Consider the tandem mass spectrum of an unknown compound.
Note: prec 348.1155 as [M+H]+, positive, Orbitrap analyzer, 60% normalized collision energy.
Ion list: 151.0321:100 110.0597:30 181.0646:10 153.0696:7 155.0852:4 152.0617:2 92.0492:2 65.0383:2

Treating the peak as [M+H]+ leaves a neutral of 348.1155 - 1.0073 = 347.1082 Da.
My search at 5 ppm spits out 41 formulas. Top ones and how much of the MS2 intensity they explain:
C10H15F2N9OS -1.8 ppm, 100%
C19H19ClFNO2 -1.8 ppm, 100%
C20H17N3OS -2.9 ppm, 100%
Parsimony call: C20H17N3OS (-2.9 ppm, RDBE 14) beats C10H15F2N9OS, which covers the fragments equally but needs more heteroatom kinds.
Taking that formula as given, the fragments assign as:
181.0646 C13H9O+, loss of C7H9N3S
155.0852 C12H11+, loss of C8H7N3OS
153.0696 C12H9+, loss of C8H9N3OS
151.0321 C7H7N2S+, loss of C13H11NO
Putative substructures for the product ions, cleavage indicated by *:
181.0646 *C(=O)c1ccc(-c2ccccc2)cc1
155.0852 *c1ccc(-c2ccccc2)cc1
153.0696 *c1ccc(-c2ccccc2)cc1
151.0321 *C(=S)Nc1cc(C)ccn1
In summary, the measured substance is Cc1ccnc(NC(=S)NC(=O)c2ccc(-c3ccccc3)cc2)c1, of composition C20H17N3OS.
